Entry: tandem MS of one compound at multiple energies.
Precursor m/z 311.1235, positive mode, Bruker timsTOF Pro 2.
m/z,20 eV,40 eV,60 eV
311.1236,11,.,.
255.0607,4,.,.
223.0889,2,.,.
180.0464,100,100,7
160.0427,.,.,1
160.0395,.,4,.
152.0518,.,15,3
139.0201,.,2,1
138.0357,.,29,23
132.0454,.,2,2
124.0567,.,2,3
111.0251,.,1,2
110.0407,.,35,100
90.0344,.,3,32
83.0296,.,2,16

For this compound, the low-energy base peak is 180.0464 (C9H7FNO2+) and the high-energy base peak is 110.0407 (C6H5FN+).
Name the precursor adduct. [M+H]+. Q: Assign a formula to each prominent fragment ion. 180.0464 C9H7FNO2+; 138.0357 C7H5FNO+; 110.0407 C6H5FN+; 90.0344 C6H4N+. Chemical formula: C15H19FN2O2S. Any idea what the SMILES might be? CC(=O)Nc1cc(C(=O)N2CCSC(C)C2C)ccc1F.
